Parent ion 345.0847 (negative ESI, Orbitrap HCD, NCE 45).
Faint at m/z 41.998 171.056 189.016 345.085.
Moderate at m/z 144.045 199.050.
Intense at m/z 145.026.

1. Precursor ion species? [M+Cl]-
2. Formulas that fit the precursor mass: C13H21F2O4P (+2.4 ppm), C18H18N2OS (+4.2 ppm), C10H19F5N2OS (+4.8 ppm); 20 CHNOPSFCl formulas within 5 ppm
3. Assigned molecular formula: C18H18N2OS
4. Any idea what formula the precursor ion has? C18H18ClN2OS-
